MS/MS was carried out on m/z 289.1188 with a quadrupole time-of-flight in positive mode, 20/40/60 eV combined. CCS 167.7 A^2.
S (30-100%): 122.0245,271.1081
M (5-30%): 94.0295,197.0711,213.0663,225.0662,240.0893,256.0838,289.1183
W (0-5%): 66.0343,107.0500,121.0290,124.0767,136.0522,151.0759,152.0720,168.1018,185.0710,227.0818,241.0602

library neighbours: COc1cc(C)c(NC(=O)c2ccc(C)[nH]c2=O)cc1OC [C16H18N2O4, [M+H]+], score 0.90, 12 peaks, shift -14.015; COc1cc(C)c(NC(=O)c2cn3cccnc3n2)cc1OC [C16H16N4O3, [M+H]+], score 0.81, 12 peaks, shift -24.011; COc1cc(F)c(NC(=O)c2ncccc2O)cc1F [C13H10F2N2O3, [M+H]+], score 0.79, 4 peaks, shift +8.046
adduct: [M+H]+
neutral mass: 288.1110
formula: C15H16N2O4
smiles: c1(NC(=O)c2cccnc2O)cc(OC)c(OC)cc1C
